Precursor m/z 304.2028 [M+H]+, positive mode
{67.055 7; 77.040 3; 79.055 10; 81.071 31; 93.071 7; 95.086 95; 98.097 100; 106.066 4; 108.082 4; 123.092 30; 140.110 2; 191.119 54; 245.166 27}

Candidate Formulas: C10H25N9S (+0.5 ppm), C17H25N3O2 (+2.8 ppm), C12H26ClN7 (+5.6 ppm), C14H26F5N (-10.0 ppm); 11 CHNOPSFCl formulas within 10 ppm
Formula: C17H25N3O2
Rdbe: 7
Smiles: CC(=O)NC1(c2noc(C3(C)CC=CCC3)n2)CCCCC1
Instrument: Bruker timsTOF Pro 2
Collision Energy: 40 eV
Ccs: 171.7
